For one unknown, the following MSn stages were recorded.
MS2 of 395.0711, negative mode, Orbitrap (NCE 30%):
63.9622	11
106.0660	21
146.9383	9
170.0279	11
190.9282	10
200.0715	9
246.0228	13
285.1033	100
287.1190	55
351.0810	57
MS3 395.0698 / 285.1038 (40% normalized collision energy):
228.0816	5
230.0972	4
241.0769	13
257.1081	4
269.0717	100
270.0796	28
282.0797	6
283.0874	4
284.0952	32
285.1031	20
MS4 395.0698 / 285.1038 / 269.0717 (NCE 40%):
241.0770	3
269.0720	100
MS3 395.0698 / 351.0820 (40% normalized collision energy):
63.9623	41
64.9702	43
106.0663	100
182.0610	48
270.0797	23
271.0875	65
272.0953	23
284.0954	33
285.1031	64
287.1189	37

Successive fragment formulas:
C20H15N2O5S-, minus CO2 gives C19H15N2O3S-
Which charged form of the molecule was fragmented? [M-H]-. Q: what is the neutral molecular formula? C20H16N2O5S. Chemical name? 2-{methyl[(1-methyl-2-oxo-1,2-dihydrobenzo[cd]indol-6-yl)sulfonyl]amino}benzoic acid. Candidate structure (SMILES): c1cc2c3c(cccc3c1S(=O)(=O)N(C)c1ccccc1C(=O)O)C(=O)N2C.
